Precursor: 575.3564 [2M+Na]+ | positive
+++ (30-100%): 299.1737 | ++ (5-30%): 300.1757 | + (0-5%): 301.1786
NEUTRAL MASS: 276.1838
FORMULA: C16H24N2O2
INSTRUMENT: Bruker timsTOF Pro 2
COLLISION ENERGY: 40 eV
CCS: 243.3
